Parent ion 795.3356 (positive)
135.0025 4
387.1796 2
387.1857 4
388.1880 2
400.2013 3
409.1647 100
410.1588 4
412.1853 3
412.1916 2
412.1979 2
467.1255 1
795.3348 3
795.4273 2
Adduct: [2M+Na]+
What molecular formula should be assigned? C23H22N4O2
Formula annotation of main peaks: 409.1647 C23H22N4NaO2+
Instrument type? Bruker timsTOF Pro 2
Energy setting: 20 eV
Collision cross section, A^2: 288.6
